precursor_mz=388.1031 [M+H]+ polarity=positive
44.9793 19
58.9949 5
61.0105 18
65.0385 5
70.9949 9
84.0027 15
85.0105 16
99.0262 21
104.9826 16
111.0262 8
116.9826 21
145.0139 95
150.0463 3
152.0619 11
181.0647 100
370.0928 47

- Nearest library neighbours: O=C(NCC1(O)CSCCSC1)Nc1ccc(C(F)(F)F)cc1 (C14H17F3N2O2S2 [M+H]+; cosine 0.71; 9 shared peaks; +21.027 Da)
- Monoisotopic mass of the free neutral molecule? 387.0963
- Elemental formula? C20H21NO3S2
- What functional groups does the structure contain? amide, alcohol, thioether, benzene ring
- Identify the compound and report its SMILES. O=C(NCC1(O)CSCCSC1)C1c2ccccc2Oc2ccccc21
- What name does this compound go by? N-[(6-hydroxy-1,4-dithiepan-6-yl)methyl]-9H-xanthene-9-carboxamide
- Which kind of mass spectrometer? Orbitrap ID-X, MSn scans merged into one pseudo-MS2
- Energy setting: merged NCE 15/20/40/60
